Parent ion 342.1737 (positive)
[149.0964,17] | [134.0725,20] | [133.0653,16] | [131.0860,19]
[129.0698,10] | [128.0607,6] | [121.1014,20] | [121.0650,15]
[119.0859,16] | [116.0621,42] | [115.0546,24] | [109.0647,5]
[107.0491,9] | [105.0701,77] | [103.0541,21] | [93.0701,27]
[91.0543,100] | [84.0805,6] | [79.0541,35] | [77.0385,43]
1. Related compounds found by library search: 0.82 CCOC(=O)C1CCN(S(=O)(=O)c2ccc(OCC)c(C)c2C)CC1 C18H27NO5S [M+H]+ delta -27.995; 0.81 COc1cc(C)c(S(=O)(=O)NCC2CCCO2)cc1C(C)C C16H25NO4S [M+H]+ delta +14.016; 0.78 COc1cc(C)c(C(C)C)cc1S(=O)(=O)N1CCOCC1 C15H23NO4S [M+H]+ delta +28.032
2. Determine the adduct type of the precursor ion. [M+H]+
3. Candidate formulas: C17H27NO4S (+1.0 ppm), C10H22ClF2N9 (+2.8 ppm), C12H28ClN5O2S (+3.5 ppm); 36 CHNOPSFCl formulas within 10 ppm
4. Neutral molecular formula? C17H27NO4S
5. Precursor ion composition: C17H28NO4S+
6. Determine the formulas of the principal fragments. 134.0725 C9H10O+, 121.1014 C9H13+, 116.0621 C9H8+, 115.0546 C9H7+, 105.0701 C8H9+, 103.0541 C8H7+, 91.0543 C7H7+, 77.0385 C6H5+
7. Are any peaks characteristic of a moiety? 91.0543 = benzyl/tropylium; 77.0385 = phenyl
8. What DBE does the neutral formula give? 5
9. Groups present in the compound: sulfonamide, benzene ring
10. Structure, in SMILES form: CCOc1cc(C)c(S(=O)(=O)NCC2CCCO2)cc1C(C)C
11. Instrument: Bruker timsTOF Pro 2
12. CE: 60 eV
13. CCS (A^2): 184.5
